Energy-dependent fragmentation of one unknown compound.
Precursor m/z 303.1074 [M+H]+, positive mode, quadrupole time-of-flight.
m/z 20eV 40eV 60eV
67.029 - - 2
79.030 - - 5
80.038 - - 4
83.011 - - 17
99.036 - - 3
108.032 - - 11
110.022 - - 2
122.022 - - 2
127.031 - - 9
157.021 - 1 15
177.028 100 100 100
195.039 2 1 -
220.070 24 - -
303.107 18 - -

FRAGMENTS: 220.070 C8H9F3N3O+, 177.028 C6H4F3N2O+, 157.021 C6H3F2N2O+, 83.011 C2H2F3+
FORMULA: C12H13F3N4O2
SMILES: Cc1cc(CN(C)C(=O)c2ccn(CC(F)(F)F)n2)no1
